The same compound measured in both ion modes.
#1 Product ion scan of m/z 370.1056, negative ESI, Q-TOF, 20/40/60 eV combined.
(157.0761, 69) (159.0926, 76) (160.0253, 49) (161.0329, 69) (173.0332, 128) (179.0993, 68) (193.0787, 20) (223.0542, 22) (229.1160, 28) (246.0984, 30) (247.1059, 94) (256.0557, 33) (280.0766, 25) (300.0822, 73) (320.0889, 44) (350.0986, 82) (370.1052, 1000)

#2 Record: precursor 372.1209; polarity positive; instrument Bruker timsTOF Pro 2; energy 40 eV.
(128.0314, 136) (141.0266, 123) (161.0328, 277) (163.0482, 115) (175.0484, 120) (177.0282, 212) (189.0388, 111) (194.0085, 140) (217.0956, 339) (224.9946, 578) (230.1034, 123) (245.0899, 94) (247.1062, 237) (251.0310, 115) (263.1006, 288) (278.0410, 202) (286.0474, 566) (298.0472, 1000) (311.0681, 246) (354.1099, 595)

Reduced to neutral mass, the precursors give 371.1129 from 370.1056 as [M-H]-, 371.1136 from 372.1209 as [M+H]+.
Formula: C13H20F3N3O4S. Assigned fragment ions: from the [M+H]+ precursor, 354.1099 C13H19F3N3O3S+; 298.0472 C9H11F3N3O3S+; 286.0474 C8H11F3N3O3S+; 224.9946 C6H4F3N2O2S+; 217.0956 C10H12F3N2+. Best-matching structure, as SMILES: CC(C)(CO)CNc1ncc(S(=O)(=O)NCCO)cc1C(F)(F)F. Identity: 6-[(3-hydroxy-2,2-dimethylpropyl)amino]-N-(2-hydroxyethyl)-5-(trifluoromethyl)pyridine-3-sulfonamide.
